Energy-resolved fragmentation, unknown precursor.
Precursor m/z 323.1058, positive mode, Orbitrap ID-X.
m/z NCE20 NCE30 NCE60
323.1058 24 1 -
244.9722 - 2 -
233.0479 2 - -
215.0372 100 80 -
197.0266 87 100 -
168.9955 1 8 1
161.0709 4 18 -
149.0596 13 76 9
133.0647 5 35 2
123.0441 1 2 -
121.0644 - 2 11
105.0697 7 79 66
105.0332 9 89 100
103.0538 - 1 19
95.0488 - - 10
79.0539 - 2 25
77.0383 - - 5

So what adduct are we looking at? [M+H]+. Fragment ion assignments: 197.0266 C9H9O3S+, 133.0647 C9H9O+, 121.0644 C8H9O+, 105.0697 C8H9+, 105.0332 C7H5O+, 103.0538 C8H7+, 95.0488 C6H7O+, 79.0539 C6H7+. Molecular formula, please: C15H18N2O4S. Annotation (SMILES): CC(C)c1cc(NS(=O)(=O)c2cccc3c2OCCC3)no1.
